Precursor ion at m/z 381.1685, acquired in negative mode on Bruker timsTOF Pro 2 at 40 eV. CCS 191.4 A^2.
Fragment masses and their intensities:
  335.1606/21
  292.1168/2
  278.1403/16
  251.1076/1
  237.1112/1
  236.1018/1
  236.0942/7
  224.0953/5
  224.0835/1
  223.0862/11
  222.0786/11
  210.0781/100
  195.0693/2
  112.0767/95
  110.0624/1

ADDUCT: [M+HCOO]-
NEUTRAL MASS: 336.1699
PRECURSOR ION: C19H21N6O3-
FRAGMENTS: 335.1606 C18H19N6O-; 210.0781 C11H8N5-; 112.0767 C6H10NO-
NEUTRAL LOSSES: CH2O2 (formic acid from the adduct) to 335.1606
FORMULA: C18H20N6O
RDBE: 12
GROUPS: amide, aniline nitrogen, benzene ring, pyrrolidine, pyrimidine
SMILES: CNC(=O)C1(C)CCN(c2cc(-c3ccccc3)nc3ncnn23)C1
